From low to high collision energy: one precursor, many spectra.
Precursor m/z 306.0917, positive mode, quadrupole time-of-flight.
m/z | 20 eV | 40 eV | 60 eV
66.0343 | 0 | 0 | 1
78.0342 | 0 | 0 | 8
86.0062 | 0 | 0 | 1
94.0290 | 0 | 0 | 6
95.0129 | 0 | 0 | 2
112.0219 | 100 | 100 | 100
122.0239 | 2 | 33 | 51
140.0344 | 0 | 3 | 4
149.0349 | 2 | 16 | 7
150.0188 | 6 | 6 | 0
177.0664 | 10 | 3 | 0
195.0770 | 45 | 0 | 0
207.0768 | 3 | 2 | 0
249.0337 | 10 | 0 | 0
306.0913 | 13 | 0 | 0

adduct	[M+H]+
fragments	195.0770 C9H11N2O3+, 149.0349 C7H5N2O2+, 122.0239 C6H4NO2+, 112.0219 C5H6NS+
formula	C14H15N3O3S
smiles	CCN(CCc1nccs1)C(=O)c1ccc(C(=O)O)cn1
